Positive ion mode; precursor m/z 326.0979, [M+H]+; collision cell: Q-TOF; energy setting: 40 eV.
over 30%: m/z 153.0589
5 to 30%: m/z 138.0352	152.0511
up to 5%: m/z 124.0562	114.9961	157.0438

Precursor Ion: C14H17FN3O3S+
Fragments: 152.0511 C8H7FNO+; 138.0352 C7H5FNO+
Formula: C14H16FN3O3S
Smiles: c1cc(F)c2c(c1)OCCN2S(=O)(=O)c1cn(C(C)C)cn1
Name: 5-fluoro-4-{[1-(propan-2-yl)-1H-imidazol-4-yl]sulfonyl}-3,4-dihydro-2H-1,4-benzoxazine
